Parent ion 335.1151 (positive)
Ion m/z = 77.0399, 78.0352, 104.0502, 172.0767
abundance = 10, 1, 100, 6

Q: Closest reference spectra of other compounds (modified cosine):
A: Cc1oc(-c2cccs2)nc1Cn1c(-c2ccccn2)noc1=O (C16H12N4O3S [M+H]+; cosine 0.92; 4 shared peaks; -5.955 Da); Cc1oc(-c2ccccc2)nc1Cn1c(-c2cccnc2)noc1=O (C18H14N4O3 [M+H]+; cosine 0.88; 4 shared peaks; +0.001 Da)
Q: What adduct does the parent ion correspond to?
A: [M+H]+
Q: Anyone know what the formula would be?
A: C18H14N4O3
Q: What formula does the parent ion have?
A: C18H15N4O3+
Q: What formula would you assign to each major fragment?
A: 172.0767 C11H10NO+; 77.0399 C6H5+
Q: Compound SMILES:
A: n1c(-c2ccccc2)oc(C)c1Cn1c(-c2ccccn2)noc1=O
Q: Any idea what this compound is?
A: 4-[(5-methyl-2-phenyl-1,3-oxazol-4-yl)methyl]-3-(pyridin-2-yl)-4,5-dihydro-1,2,4-oxadiazol-5-one
Q: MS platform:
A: Bruker timsTOF Pro 2
Q: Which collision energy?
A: 60 eV
